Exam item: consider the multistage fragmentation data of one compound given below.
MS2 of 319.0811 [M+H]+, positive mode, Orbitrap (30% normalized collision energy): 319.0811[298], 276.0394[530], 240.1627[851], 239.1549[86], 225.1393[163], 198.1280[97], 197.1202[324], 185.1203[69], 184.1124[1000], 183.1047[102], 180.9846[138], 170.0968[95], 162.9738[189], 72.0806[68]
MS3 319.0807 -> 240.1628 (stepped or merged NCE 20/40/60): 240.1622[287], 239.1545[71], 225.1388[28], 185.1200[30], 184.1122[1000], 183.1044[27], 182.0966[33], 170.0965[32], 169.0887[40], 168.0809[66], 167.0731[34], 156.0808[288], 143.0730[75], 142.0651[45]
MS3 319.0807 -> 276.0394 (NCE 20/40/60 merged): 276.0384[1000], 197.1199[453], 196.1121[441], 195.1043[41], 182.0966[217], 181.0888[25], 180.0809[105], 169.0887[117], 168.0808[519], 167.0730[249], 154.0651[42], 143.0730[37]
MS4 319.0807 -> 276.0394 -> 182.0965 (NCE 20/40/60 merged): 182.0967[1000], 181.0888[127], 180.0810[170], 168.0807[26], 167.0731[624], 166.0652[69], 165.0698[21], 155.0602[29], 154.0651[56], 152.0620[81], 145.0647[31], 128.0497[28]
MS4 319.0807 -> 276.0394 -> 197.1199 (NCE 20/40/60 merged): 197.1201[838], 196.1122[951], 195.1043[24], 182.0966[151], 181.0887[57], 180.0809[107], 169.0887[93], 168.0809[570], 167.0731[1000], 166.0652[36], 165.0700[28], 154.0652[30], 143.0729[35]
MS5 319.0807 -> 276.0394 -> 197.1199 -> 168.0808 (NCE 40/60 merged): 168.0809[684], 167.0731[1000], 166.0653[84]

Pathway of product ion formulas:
C16H20BrN2+ -(Br)-> C16H20N2+
C16H20BrN2+ -(C2H5N)-> C14H15BrN+ -(CH3Br)-> C13H12N+
C16H20BrN2+ -(C2H5N)-> C14H15BrN+ -(Br)-> C14H15N+ -(C2H5)-> C12H10N+
- Neutral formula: C16H19BrN2
- What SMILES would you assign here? CCN1CCn2c3c(c4cc(Br)ccc42)CCCC31
- Name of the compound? Antidepressant agent 1
